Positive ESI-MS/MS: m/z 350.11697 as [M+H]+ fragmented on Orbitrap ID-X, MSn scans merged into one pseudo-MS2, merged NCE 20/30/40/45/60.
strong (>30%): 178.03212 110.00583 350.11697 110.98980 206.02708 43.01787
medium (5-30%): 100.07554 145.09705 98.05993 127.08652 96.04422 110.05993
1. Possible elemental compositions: C16H19N3O4S (+0.2 ppm), C10H25Cl2N5O2S (-2.6 ppm), C10H22Cl2FN5O3 (+3.8 ppm), C11H14F3N7O3 (-3.8 ppm); 45 CHNOPSFCl formulas within 5 ppm
2. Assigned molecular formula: C16H19N3O4S
3. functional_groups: amide, alcohol, piperidine, thiophene
4. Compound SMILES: Cc1oc(-c2cccs2)nc1CC(=O)N1CCC(O)(C(N)=O)CC1
